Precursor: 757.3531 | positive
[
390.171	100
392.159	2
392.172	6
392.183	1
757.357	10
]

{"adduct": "[2M+Na]+", "formula": "C19H29NO4S", "instrument": "Bruker timsTOF Pro 2", "collision_energy": "20 eV", "ccs": "287.1"}
